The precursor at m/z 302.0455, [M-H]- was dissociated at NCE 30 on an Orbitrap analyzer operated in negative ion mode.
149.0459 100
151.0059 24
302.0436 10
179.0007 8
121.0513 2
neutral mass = 303.0523
formula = C13H10ClN5O2
smiles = Cn1nccc1C(=O)Nc1nnc(-c2ccccc2Cl)o1
